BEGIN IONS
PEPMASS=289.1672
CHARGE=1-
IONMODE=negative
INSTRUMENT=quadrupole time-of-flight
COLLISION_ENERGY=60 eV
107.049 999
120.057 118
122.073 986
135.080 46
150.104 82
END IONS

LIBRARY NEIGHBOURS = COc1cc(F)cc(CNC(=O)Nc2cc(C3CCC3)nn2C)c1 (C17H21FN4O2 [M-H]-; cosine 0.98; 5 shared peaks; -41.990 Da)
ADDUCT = [M-H]-
CANDIDATE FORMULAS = C15H22N4O2 (+0.7 ppm), C8H22N10S (-1.7 ppm), C13H21F3N4 (+9.1 ppm), C15H27FO2S (+10.0 ppm); 13 CHNOPSFCl formulas within 10 ppm
FORMULA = C15H22N4O2
FRAGMENTS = 150.104 C8H12N3-, 122.073 C6H8N3-, 120.057 C6H6N3-, 107.049 C7H7O-
SMILES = Cn1nc(C2CCC2)cc1NC(=O)NC1CC2CCC1O2
